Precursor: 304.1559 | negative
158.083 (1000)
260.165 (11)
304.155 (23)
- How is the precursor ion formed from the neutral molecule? [M-H]-
- Mass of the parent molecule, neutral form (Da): 305.1627
- Candidate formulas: C17H23NO4 (+1.5 ppm), C15H25F2NOS (+2.2 ppm), C18H19N5 (-2.8 ppm), C14H27NO4S (-9.5 ppm); 18 CHNOPSFCl formulas within 10 ppm
- Empirical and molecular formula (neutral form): C17H23NO4
- Enter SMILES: OC(=O)CN(C(=O)Cc1cc(C)ccc1C)C1CCOCC1
- Name: 2-[2-(2,5-dimethylphenyl)-N-(oxan-4-yl)acetamido]acetic acid
- Instrument: Bruker timsTOF Pro 2
- CE: 20 eV
- Collision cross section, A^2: 191.0
